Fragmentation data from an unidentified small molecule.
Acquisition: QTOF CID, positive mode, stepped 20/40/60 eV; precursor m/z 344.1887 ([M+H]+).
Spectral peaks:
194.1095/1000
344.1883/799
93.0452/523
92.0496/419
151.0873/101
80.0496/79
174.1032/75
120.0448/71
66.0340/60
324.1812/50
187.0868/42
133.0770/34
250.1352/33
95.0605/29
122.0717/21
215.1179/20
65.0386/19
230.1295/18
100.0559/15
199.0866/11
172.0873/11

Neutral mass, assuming [M+H]+: 344.1887 - 1.0073 = 343.1814 Da.
The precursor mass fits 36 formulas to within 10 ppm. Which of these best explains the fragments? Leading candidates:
C20H26ClN3 -0.3 ppm, 97%
C15H23F2N5O2 -1.6 ppm, 97%
C18H22FN5O +1.7 ppm, 100%
C18H25N5S -4.8 ppm, 97%
In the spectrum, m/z 324.1812 is attributed to C18H22N5O+ from C18H22FN5O, which C20H26ClN3 cannot reproduce.
Preferred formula C18H22FN5O -- +1.7 ppm, RDBE 10, strongest fragment support.
With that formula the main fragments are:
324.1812 C18H22N5O+, loss of hydrogen fluoride (FH)
194.1095 C10H13FN3+, loss of C8H10N2O
187.0868 C11H11N2O+, loss of C7H12FN3
151.0873 C8H11N2O+, loss of C10H12FN3
120.0448 C7H6NO+, loss of C11H17FN4
93.0452 C5H5N2+, loss of C13H18FN3O
92.0496 C6H6N+, loss of C12H17FN4O
80.0496 C5H6N+, loss of C13H17FN4O
66.0340 C4H4N+, loss of C14H19FN4O
Compound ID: N-{[(2S,4S)-4-fluoro-1-[(pyrimidin-5-yl)methyl]pyrrolidin-2-yl]methyl}-N,3-dimethylpyridine-2-carboxamide; molecular formula C18H22FN5O; SMILES Cc1cccnc1C(=O)N(C)CC1CC(F)CN1Cc1cncnc1
